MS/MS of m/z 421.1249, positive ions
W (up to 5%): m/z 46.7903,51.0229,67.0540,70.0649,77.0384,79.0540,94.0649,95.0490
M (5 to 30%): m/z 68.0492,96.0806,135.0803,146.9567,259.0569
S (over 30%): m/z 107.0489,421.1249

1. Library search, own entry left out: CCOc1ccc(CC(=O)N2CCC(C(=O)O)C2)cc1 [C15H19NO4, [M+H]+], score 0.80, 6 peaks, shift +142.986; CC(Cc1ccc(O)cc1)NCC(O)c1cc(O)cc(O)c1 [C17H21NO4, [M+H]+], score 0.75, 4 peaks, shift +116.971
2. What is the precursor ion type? [M+H]+
3. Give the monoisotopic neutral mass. 420.1177
4. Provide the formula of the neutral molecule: C20H24N2O4S2
5. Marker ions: 107.0489 = hydroxybenzyl, 77.0384 = phenyl, 70.0649 = pyrrolinium (proline/pyrrolidine immonium)
6. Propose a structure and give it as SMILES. CCOc1ccc(CC(=O)N2CC3CC2CC3NS(=O)(=O)c2cccs2)cc1
7. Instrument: Orbitrap ID-X, MSn scans merged into one pseudo-MS2
8. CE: NCE 15/20/40/45/60 merged
